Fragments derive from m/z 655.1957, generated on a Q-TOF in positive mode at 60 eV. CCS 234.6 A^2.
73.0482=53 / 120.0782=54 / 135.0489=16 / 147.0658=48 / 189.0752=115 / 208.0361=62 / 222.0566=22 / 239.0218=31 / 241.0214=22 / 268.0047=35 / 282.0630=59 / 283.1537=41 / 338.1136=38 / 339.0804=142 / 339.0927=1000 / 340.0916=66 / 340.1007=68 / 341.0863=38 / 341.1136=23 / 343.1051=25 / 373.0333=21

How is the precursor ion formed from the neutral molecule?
[2M+Na]+
What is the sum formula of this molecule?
C14H15F3N2O3
MS2 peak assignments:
339.0927 C14H15F3N2NaO3+; 120.0782 C6H11NNa+
Which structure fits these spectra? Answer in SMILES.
NC(=O)C1CCN(C(=O)COc2ccc(C(F)(F)F)cc2)C1
